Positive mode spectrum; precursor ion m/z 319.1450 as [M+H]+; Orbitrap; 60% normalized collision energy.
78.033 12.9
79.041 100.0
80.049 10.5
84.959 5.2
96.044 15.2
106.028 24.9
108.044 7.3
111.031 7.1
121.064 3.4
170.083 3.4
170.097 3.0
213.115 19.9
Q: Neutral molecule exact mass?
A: 318.1368
Q: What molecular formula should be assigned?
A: C20H18N2O2
Q: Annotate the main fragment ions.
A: 213.115 C14H15NO+, 106.028 C6H4NO+, 80.049 C5H6N+, 79.041 C5H5N+, 78.033 C5H4N+
Q: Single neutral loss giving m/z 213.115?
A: C6H4NO
Q: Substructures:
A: amide; benzene ring; pyridine
Q: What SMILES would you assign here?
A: c1cc(C(=O)Nc2ccc(Oc3ccc(C)c(C)c3)cc2)ccn1
